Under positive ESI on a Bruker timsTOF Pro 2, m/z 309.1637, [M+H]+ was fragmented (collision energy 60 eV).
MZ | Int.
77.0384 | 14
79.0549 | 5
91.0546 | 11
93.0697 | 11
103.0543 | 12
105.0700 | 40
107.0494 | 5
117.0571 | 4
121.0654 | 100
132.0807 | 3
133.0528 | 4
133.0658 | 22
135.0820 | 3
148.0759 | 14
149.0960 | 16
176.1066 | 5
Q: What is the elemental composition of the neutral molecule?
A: C16H24N2O2S
Q: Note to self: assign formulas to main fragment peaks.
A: 149.0960 C10H13O+; 148.0759 C9H10NO+; 133.0658 C9H9O+; 121.0654 C8H9O+; 105.0700 C8H9+
Q: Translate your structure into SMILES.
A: CCOc1ccc2c(c1)CN(C(=O)C(N)CCSC)CC2
